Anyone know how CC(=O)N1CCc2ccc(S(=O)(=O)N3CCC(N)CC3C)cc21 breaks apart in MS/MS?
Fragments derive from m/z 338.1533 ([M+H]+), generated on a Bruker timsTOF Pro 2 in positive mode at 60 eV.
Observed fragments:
strong (>30%): 118.066 [C8H8N+]
medium (5-30%): 160.077 [C10H10NO+] 117.058 [C8H7N+] 91.055 [C7H7+]
Ion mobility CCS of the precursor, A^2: 178.5
